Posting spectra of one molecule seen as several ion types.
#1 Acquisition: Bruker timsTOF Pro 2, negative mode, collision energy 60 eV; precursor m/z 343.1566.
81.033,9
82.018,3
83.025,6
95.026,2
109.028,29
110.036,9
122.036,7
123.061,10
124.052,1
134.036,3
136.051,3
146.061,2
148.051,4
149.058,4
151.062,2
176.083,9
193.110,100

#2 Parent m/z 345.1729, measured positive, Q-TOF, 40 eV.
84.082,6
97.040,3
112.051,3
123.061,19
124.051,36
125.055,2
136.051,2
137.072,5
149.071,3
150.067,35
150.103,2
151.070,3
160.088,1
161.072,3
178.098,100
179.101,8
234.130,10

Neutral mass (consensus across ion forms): 344.1639 from 343.1566 as [M-H]-, 344.1656 from 345.1729 as [M+H]+
Top-ranked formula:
C18H21FN4O2
Which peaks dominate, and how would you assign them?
from the [M-H]- precursor, 193.110 C9H13N4O-; 176.083 C9H10N3O-; 123.061 C8H8F-; 110.036 C4H4N3O-; 81.033 C5H5O-
Suggested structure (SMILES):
Cc1ccc(F)c(CC(=O)NC2CCCN(c3ncc[nH]c3=O)C2)c1
